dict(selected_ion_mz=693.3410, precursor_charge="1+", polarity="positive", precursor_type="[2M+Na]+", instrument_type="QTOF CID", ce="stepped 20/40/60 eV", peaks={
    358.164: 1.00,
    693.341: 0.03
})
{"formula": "C19H21N5O", "precursor_ion": "C38H42N10NaO2+", "fragments": "358.164 C19H21N5NaO+", "rdbe": "12"}
